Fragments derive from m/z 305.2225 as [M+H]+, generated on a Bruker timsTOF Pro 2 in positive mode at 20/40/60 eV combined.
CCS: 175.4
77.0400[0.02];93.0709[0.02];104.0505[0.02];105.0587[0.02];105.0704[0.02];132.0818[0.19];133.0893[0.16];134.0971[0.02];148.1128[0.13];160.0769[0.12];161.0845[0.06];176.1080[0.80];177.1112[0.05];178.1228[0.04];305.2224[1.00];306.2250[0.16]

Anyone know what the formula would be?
C18H28N2O2
Q: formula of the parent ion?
C18H29N2O2+
Key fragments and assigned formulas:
176.1080 C11H14NO+; 160.0769 C10H10NO+; 148.1128 C10H14N+; 133.0893 C9H11N+; 132.0818 C9H10N+
Ring/double-bond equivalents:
6
Give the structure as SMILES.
CCc1nc(C(C)C)ccc1C(=O)N(C)CCC1CCCO1
